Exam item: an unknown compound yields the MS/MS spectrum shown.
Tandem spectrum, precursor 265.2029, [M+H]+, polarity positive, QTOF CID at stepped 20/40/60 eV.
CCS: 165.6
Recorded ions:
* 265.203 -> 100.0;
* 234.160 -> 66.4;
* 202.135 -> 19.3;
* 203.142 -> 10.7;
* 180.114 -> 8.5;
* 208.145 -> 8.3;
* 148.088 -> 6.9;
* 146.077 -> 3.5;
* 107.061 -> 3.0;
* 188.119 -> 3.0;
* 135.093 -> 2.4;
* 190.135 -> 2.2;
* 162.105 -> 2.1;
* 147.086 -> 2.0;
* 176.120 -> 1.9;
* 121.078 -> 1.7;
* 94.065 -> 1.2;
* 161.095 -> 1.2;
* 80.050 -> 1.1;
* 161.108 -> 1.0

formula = C14H24N4O
groups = methoxy, tertiary amine, aniline nitrogen, piperazine, pyrimidine
smiles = COCc1nc(C)cc(N2CCN(C)C(C)(C)C2)n1
name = 2-(methoxymethyl)-4-methyl-6-(3,3,4-trimethylpiperazin-1-yl)pyrimidine
